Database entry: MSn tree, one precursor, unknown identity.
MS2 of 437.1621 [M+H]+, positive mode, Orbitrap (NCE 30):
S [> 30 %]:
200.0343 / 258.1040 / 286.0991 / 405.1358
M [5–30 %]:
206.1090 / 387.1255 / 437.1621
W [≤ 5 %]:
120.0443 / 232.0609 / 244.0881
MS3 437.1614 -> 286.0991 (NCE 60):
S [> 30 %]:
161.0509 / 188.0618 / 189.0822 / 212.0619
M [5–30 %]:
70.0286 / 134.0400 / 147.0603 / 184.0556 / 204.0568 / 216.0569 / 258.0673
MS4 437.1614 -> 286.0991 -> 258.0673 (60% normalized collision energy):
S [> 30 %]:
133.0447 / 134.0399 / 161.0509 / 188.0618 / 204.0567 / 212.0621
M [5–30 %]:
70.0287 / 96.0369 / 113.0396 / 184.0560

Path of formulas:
C23H22FN4O4+ -(C8H9NO2)-> C15H13FN3O2+ -(C2H4)-> C13H9FN3O2+
Give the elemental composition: C23H21FN4O4
What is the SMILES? O=C(CC1C(=O)Nc2c(CC)c(-c3ccc(F)cc3)nn21)Nc1ccccc1C(=O)OC
